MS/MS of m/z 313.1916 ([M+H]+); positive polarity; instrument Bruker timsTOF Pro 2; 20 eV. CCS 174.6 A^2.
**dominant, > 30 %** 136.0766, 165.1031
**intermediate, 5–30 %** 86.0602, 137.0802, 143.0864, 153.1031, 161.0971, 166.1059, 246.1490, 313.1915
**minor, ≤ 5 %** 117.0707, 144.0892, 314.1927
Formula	C19H24N2O2
Smiles	O=C(CCCn1cccc1)NCC1CCOC1c1ccccc1
